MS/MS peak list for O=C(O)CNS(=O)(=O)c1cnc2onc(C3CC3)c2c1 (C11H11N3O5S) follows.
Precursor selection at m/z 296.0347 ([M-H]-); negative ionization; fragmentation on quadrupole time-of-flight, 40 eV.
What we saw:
strong (>30%): 118.017 [C6H2N2O-] 159.056 [C9H7N2O-] 223.018 [C9H7N2O3S-] 238.029 [C9H8N3O3S-]
medium (5-30%): 92.014 132.045 170.986 181.979 [C6H2N2O3S-]
weak (<5%): 94.030 133.028 146.036 196.989
